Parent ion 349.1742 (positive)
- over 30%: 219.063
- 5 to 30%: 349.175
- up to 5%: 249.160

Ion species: [M+H]+
What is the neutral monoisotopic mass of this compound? 348.1661
What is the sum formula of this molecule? C16H23F3N2O3
Structure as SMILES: COc1cc(CNCC2CN(C)CCO2)ccc1OCC(F)(F)F
Instrument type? Bruker timsTOF Pro 2
CE: 20 eV
Collision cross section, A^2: 176.0
